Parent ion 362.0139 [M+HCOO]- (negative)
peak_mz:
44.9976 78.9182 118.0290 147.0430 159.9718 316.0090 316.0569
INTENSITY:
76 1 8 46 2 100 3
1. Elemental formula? C14H12BrN3O
2. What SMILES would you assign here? Brc1ccc(CNc2cc(-c3ccco3)[nH]n2)cc1
3. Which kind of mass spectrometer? Orbitrap ID-X
4. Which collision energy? NCE 15/20/60 merged
